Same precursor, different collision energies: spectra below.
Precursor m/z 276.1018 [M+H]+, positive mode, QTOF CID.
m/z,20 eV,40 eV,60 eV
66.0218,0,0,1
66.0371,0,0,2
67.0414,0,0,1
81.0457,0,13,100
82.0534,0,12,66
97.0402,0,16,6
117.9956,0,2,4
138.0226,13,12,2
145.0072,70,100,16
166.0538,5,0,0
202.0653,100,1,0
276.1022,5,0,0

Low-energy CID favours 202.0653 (C7H12N3O2S+), whereas high-energy CID favours 81.0457 (C4H5N2+).
Fragments	202.0653 C7H12N3O2S+; 145.0072 C4H5N2O2S+; 138.0226 C3H8NO3S+; 82.0534 C4H6N2+; 81.0457 C4H5N2+
Formula	C10H17N3O4S
Name	ethyl 2-(N-methyl-1-methyl-1H-pyrazole-4-sulfonamido)propanoate
Smiles	CCOC(=O)C(C)N(C)S(=O)(=O)c1cnn(C)c1
